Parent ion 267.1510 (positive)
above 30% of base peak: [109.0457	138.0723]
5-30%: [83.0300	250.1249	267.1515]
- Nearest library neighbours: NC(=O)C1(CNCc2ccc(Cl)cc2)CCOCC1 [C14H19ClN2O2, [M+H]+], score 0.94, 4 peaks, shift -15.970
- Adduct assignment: [M+H]+
- Possible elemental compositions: C15H23O2P (+0.6 ppm), C14H19FN2O2 (+2.5 ppm), C9H20ClFN6 (+5.7 ppm), C14H22N2OS (-5.9 ppm), C9H22N4O3S (+9.3 ppm); 12 CHNOPSFCl formulas within 10 ppm
- Deduce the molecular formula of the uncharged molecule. C14H19FN2O2
- What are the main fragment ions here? 250.1249 C14H17FNO2+, 138.0723 C8H9FN+, 109.0457 C7H6F+
- Neutral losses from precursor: H3N (ammonia) to 250.1249
- Diagnostic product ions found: 109.0457 = fluorobenzyl
- Please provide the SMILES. NC(=O)C1(CNCc2cccc(F)c2)CCOCC1
- MS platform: Bruker timsTOF Pro 2
- Energy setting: stepped 20/40/60 eV
- CCS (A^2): 161.3
